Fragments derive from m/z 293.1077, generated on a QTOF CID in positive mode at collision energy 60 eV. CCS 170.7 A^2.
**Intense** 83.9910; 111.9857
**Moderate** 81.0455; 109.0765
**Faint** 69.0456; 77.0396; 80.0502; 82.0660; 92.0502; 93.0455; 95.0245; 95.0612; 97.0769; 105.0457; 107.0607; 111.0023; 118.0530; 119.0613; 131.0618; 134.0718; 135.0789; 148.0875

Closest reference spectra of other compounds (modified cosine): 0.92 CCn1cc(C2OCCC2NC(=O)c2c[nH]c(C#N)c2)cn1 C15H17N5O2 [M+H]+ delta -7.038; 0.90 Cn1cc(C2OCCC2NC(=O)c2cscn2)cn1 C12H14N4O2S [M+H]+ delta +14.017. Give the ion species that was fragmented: [M+H]+. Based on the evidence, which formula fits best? C13H16N4O2S. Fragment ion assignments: 111.9857 C4H2NOS+, 109.0765 C6H9N2+, 83.9910 C3H2NS+, 81.0455 C4H5N2+, 80.0502 C5H6N+. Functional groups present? amide, pyrazole, thiazole. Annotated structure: CCn1cc(C2OCCC2NC(=O)c2cscn2)cn1.
